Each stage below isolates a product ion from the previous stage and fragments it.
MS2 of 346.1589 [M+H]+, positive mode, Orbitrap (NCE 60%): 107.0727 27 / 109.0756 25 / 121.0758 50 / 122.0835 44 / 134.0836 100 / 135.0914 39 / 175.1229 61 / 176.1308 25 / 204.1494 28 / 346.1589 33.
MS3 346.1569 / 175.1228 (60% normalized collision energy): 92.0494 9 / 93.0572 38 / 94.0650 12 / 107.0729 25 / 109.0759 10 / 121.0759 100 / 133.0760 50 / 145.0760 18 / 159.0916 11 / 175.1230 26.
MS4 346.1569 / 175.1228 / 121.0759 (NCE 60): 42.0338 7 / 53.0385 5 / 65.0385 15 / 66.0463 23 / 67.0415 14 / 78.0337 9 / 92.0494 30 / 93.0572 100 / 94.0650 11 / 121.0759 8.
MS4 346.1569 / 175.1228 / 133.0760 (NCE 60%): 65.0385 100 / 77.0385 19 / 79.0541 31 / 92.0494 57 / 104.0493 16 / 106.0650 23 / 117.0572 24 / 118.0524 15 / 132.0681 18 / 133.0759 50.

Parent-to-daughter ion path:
C18H24N3O2S+, minus C7H9NO2S gives C11H15N2+, minus C4H6 gives C7H9N2+
C18H24N3O2S+, minus C7H9NO2S gives C11H15N2+, minus C3H6 gives C8H9N2+
formula	C18H23N3O2S
smiles	Cc1cc(N2CCC(CNS(=O)(=O)c3ccccc3)CC2)ccn1
